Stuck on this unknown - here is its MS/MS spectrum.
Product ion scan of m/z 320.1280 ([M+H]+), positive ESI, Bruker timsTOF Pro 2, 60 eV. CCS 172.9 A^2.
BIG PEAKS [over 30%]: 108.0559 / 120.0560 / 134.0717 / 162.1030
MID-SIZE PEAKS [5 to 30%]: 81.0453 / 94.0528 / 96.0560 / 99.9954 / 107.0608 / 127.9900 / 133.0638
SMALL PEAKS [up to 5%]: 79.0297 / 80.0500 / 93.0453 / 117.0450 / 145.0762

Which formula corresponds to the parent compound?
C15H18ClN5O
What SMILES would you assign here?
c1cnnc(N2CCCC(N(C)C(=O)c3cc(Cl)c[nH]3)C2)c1
